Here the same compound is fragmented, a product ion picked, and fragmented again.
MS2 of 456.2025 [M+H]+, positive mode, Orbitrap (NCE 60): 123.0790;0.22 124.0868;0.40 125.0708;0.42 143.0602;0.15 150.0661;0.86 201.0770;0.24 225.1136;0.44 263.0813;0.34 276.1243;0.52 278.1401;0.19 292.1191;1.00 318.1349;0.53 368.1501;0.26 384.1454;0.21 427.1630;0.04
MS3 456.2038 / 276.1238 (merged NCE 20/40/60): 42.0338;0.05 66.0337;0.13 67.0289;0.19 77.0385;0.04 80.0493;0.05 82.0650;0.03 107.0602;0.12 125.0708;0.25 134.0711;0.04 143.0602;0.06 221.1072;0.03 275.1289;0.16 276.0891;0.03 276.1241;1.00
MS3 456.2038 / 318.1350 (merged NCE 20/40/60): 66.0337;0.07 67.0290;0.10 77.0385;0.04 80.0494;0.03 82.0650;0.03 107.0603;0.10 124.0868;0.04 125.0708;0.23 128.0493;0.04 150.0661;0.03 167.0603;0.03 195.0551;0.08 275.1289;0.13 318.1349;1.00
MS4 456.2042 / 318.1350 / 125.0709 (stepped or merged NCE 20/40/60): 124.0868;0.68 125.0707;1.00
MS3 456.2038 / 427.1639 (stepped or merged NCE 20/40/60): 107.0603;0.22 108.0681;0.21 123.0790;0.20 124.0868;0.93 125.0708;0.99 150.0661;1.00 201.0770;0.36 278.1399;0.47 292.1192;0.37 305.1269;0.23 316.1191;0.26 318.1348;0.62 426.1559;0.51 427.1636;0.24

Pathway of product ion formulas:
C26H26N5O3+, minus C10H12O3 gives C16H14N5+
C26H26N5O3+, minus C8H10O2 gives C18H16N5O+
C26H26N5O3+, minus C2H5 gives C24H21N5O3+
What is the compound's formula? C26H25N5O3
Identify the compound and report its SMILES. CCOc1cc(C2CC(=O)Nc3c2c(-c2ccccc2)nn3-c2nc(C)cc(C)n2)ccc1O
